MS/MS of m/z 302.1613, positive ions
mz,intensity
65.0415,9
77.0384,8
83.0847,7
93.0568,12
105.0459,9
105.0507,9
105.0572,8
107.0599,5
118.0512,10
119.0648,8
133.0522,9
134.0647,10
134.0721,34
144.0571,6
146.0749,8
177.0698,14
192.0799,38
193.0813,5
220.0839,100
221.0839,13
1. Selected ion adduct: [M+H]+
2. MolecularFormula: C15H19N5O2
3. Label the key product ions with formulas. 220.0839 C9H10N5O2+, 93.0568 C6H7N+, 77.0384 C6H5+
4. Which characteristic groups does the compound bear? amide; benzene ring
5. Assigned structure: O=C(COC1CCCCC1)Nc1cccc(-c2nnn[nH]2)c1
6. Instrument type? Bruker timsTOF Pro 2
7. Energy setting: stepped 20/40/60 eV
8. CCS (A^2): 259.6
